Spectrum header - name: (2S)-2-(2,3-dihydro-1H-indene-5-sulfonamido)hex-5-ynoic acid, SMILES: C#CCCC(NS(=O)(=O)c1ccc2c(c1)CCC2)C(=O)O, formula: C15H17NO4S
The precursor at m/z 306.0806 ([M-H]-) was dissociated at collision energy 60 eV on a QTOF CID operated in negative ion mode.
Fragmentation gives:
strong (>30%): 196.0440 [C9H10NO2S-] 181.0330 [C9H9O2S-] 133.0664 132.0820 130.0663 117.0712 [C9H9-] 78.9734 [HNO2S-] 63.9623 [O2S-]
